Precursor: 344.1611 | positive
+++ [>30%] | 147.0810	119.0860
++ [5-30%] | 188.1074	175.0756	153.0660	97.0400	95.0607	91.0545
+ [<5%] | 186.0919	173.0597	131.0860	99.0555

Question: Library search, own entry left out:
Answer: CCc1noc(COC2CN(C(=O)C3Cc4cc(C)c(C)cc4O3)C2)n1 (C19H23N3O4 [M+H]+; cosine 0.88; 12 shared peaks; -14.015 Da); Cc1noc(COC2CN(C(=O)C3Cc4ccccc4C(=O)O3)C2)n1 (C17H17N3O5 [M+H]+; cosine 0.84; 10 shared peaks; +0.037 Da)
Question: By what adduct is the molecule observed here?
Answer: [M+H]+
Question: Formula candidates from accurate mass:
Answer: C18H21N3O4 (+1.8 ppm), C16H23F2N3OS (+2.4 ppm), C15H28ClF2NOS (-2.9 ppm), C16H18FN7O (-5.4 ppm); 50 CHNOPSFCl formulas within 10 ppm
Question: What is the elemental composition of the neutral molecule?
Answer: C18H21N3O4
Question: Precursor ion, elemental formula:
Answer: C18H22N3O4+
Question: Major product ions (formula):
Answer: 188.1074 C12H14NO+; 175.0756 C11H11O2+; 153.0660 C7H9N2O2+; 147.0810 C10H11O+; 119.0860 C9H11+; 97.0400 C4H5N2O+; 95.0607 C5H7N2+; 91.0545 C7H7+
Question: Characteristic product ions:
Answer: 91.0545 = benzyl/tropylium
Question: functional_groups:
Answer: amide; benzene ring
Question: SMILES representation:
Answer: Cc1noc(COC2CN(C(=O)C3Cc4cc(C)c(C)cc4O3)C2)n1
Question: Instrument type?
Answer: Bruker timsTOF Pro 2
Question: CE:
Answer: 40 eV
Question: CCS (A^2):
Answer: 172.7
